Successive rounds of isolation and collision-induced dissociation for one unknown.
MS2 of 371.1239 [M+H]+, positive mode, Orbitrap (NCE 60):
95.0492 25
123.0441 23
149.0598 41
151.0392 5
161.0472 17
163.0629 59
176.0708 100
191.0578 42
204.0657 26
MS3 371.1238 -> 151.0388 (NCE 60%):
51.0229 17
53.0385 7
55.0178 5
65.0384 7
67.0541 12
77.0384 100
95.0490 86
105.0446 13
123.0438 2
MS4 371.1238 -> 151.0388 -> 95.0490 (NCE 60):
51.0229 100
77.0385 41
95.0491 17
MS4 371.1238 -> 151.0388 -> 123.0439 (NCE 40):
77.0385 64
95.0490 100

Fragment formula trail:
C19H19N2O6+ -(C11H12N2O3)-> C8H7O3+ -(C2O2)-> C6H7O+
C19H19N2O6+ -(C11H12N2O3)-> C8H7O3+ -(CO)-> C7H7O2+
{"formula": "C19H18N2O6", "smiles": "COc1ccc(OC)c2[nH]c(C(=O)NC(C(=O)O)c3ccc(O)cc3)cc12"}
